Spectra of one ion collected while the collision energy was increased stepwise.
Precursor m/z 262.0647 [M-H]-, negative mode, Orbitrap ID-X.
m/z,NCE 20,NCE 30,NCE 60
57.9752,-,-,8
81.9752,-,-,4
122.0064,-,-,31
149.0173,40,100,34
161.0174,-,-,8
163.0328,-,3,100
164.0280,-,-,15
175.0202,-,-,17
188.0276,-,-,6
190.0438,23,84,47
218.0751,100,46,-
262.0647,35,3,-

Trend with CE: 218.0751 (C11H12N3S-) dominant early, 163.0328 (C8H7N2S-) dominant late.
{"formula": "C12H13N3O2S", "smiles": "Cc1cc2c(N3CCCC3C(=O)O)ncnc2s1", "name": "1-{6-methylthieno[2,3-d]pyrimidin-4-yl}pyrrolidine-2-carboxylic acid"}
